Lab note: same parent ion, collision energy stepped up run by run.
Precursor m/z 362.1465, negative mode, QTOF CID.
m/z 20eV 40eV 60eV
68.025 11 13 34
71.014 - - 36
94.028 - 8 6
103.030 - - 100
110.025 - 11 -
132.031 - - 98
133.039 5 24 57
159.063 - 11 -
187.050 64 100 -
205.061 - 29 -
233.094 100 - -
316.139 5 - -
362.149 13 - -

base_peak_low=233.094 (C12H13N2O3-); base_peak_high=103.030 (C6H3N2-)
Precursor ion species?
[M+HCOO]-
Write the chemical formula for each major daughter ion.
233.094 C12H13N2O3-, 205.061 C10H9N2O3-, 187.050 C10H7N2O2-, 133.039 C7H5N2O-, 110.025 C5H4NO2-, 103.030 C6H3N2-, 68.025 C2H2N3-
Based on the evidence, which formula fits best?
C15H19N5O3
SMILES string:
CCOc1ncccc1C(=O)N1CCC(O)(Cn2ccnn2)C1
